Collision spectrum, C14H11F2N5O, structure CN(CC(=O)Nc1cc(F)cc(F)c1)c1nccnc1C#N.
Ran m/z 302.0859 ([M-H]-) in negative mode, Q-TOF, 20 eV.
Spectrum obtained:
	104.0257 <5> C5H2N3-
	128.0319 <29> C6H4F2N-
	132.0449 <14> C8H6NO-
	133.0521 <39> C6H5N4-
	147.0678 <2> C7H7N4-
	154.0107 <4> C7H2F2NO-
	247.0817 <28> C12H9F2N4-
	260.0516 <31> C12H6F2N4O-
	275.0758 <100> C13H9F2N4O-
	302.0865 <76> C14H10F2N5O-
